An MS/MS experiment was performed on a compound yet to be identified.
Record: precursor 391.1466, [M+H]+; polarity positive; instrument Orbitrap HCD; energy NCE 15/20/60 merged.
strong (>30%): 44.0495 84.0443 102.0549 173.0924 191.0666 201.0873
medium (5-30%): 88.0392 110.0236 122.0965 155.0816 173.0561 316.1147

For [M+H]+ the neutral molecule weighs 391.1466 - 1.0073 = 390.1393.
Accurate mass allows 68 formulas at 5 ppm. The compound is C14H22N4O9 (+1.7 ppm, 6 rings plus double bonds).
Consistent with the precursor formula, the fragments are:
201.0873 C8H13N2O4+, loss of C6H10N2O5
191.0666 C6H11N2O5+, loss of C8H12N2O4
173.0924 C7H13N2O3+, loss of C7H10N2O6
102.0549 C4H8NO2+, loss of C10H15N3O7
88.0392 C3H6NO2+, loss of C11H17N3O7
84.0443 C4H6NO+, loss of C10H17N3O8
44.0495 C2H6N+, loss of C12H17N3O9
Give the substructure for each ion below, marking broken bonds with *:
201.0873 *C(=O)C(CCC(=O)O)NC(=O)C(C)N
191.0666 *NC(CC(=O)O)C(=O)NCC(=O)O
173.0924 *C(CCC(=O)O)NC(=O)C(C)N
102.0549 *NC(*)CCC(=O)O
Structure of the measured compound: Epitalon, C14H22N4O9, CC(N)C(=O)NC(CCC(=O)O)C(=O)NC(CC(=O)O)C(=O)NCC(=O)O.
